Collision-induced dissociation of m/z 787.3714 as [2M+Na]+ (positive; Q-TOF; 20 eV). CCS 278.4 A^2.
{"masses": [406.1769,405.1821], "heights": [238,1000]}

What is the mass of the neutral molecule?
382.1893
What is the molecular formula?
C22H26N2O4
